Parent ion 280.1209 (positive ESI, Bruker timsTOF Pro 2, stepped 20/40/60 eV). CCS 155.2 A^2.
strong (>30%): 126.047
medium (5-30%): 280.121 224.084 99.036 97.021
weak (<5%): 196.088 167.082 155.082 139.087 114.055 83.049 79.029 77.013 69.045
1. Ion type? [M+H]+
2. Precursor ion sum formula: C12H15FN5O2+
3. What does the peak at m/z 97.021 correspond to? C4H2FN2+
4. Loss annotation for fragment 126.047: C7H10N2O2
5. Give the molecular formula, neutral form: C12H14FN5O2
6. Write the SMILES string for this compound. O1CCC(CNc2ncc(F)cn2)C1c1nc(C)no1
